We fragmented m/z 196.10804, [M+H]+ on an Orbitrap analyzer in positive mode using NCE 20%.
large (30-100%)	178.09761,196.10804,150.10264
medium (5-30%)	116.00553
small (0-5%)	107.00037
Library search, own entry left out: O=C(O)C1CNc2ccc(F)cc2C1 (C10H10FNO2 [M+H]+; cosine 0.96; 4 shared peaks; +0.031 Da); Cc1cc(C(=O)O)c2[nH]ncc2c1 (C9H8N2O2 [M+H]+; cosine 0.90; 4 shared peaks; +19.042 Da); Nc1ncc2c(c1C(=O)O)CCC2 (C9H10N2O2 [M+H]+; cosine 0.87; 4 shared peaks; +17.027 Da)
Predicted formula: C9H13N3O2
Which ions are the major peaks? 178.09761 C9H12N3O+; 150.10264 C8H12N3+
Which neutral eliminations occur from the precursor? H2O (water) to 178.09761; CH2O2 (formic acid (or H2O + CO)) to 150.10264
What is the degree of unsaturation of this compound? 5
Structural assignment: O=C(O)C1CCC(c2ncn[nH]2)CC1
